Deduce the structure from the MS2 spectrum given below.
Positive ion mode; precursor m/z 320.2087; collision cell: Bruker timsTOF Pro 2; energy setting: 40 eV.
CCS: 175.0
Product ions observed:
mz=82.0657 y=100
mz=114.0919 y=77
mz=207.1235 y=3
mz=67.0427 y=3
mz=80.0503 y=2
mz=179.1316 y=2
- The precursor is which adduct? [M+H]+
- Elemental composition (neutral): C16H25N5O2
- Connectivity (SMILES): COC1CC(C(=O)N2CCN(c3ccnc(C)n3)CC2)N(C)C1
